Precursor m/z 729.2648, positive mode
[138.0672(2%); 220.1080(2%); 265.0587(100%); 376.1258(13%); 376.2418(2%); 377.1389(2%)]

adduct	[2M+Na]+
formula	C19H19N3O4
fragments	265.0587 C13H10N2NaO3+
smiles	N1(C(=O)c2cccc(NC(=O)c3ccccn3)c2)CCCCC1C(=O)O
instrument	Bruker timsTOF Pro 2
collision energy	60 eV
ccs	268.6
